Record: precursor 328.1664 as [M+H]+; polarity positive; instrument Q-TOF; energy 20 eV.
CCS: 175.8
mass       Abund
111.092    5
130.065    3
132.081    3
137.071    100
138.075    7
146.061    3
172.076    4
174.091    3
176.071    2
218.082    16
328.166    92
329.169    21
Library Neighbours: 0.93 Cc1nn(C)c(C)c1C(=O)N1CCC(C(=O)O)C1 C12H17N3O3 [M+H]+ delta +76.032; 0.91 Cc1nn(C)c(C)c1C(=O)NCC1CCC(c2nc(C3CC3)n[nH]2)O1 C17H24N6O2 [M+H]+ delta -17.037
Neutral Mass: 327.1583
Formula: C18H21N3O3
Smiles: CCn1ncc(C(=O)N2CCC(CC(=O)O)c3ccccc32)c1C
